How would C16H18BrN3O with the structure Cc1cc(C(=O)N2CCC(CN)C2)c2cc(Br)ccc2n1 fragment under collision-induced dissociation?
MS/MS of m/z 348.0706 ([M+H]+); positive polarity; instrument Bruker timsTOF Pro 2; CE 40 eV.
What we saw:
82.065 / 22; 219.974 / 38; 220.983 / 29; 221.988 / 66; 223.001 / 27; 223.991 / 100; 247.969 / 44
